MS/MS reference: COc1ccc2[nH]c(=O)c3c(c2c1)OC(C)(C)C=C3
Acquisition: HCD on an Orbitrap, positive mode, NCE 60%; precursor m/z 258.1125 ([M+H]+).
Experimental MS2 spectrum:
Dominant [above 30% of base peak]:
81.0696; 122.0598; 173.0472 [C10H7NO2+]; 197.0834 [C13H11NO+]; 200.0705 [C12H10NO2+]; 204.0656; 216.0657 [C12H10NO3+]; 228.0657 [C13H10NO3+]
